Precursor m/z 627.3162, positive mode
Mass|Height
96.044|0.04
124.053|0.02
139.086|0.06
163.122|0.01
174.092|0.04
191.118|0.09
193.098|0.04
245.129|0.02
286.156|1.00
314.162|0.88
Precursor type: [2M+H]+. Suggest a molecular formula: C16H19N5O2. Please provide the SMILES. c1ccccc1N1C(=O)C(NC(=O)Cc2cnnn2C)CC1C. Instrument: Bruker timsTOF Pro 2. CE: 40 eV. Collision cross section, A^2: 236.6.
